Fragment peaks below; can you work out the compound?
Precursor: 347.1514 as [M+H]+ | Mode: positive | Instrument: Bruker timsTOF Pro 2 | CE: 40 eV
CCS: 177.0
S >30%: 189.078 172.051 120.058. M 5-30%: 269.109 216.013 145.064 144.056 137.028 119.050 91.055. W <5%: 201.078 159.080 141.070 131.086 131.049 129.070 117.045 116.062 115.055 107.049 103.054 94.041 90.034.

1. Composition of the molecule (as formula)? C20H18N4O2
2. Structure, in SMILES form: C#CCOc1ccc(CCNC(=O)c2cccc(-n3cncn3)c2)cc1
3. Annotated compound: N-{2-[4-(prop-2-yn-1-yloxy)phenyl]ethyl}-3-(1H-1,2,4-triazol-1-yl)benzamide
